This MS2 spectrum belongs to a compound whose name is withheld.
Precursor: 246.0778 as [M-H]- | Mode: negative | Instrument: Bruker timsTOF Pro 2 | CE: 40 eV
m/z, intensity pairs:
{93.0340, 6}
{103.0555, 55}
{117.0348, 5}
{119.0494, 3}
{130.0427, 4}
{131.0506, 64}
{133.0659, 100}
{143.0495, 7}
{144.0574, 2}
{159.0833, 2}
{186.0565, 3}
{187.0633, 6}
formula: C13H13NO4
smiles: Cc1c(C(=O)NC(C)C(=O)O)oc2ccccc12
